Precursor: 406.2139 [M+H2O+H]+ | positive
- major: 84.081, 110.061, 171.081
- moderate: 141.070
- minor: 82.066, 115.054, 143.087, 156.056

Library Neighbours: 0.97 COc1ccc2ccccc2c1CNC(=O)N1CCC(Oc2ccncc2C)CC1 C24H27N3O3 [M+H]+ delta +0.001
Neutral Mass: 387.1980
Formula: C21H29N3O2S
Fragments: 171.081 C12H11O+, 141.070 C11H9+, 110.061 C6H8NO+, 84.081 C5H10N+
Smiles: COc1ccc(C2CCCCCN2C(=O)CNC(C)(C)c2nccs2)cc1
Instrument: Bruker timsTOF Pro 2
Collision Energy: 40 eV
Ccs: 189.3
